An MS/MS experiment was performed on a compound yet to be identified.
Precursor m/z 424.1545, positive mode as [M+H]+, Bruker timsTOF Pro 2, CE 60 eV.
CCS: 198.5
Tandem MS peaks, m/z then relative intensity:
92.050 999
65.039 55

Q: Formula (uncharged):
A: C22H22ClN5O2
Q: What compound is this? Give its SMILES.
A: O=C(NCc1ccc(OCc2cccnc2)cc1)c1nc(N2CCCC2)ncc1Cl
